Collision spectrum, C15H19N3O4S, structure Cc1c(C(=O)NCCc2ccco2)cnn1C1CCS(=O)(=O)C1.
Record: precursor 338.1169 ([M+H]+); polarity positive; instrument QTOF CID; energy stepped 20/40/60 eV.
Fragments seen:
-----
65.039/3
67.055/16
83.061/4
95.050/100
109.040/64
119.017/19
126.067/9
227.049/79
229.047/6
244.075/55
246.073/4
338.117/27
-----
CCS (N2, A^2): 178.0
